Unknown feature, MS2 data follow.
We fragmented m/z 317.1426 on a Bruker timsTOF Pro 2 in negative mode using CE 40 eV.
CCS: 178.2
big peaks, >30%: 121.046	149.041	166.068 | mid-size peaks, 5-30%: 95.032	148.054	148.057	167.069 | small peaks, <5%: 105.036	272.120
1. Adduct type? [M-H]-
2. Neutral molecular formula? C16H19FN4O2
3. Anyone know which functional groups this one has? amide, benzene ring, pyrazole, aryl fluoride
4. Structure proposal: Cc1cc(C(=O)NCC(Cc2ccc(F)cc2)C(N)=O)n(C)n1
5. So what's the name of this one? 3-[(1,3-dimethyl-1H-pyrazol-5-yl)formamido]-2-[(4-fluorophenyl)methyl]propanamide
